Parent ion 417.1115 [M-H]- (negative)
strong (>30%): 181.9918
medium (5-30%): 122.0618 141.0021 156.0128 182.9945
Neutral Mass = 418.1199
Formula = C20H22N2O6S
Fragments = 181.9918 C7H4NO3S-, 156.0128 C6H6NO2S-, 141.0021 C6H5O2S-, 122.0618 C7H8NO-
Groups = ester, amide, phenol, methoxy, sulfonamide, benzene ring, piperidine
Smiles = COC(=O)c1ccccc1S(=O)(=O)N1CCC(C(=O)Nc2cccc(O)c2)CC1
Instrument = Bruker timsTOF Pro 2
Collision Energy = 40 eV
Ccs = 195.4
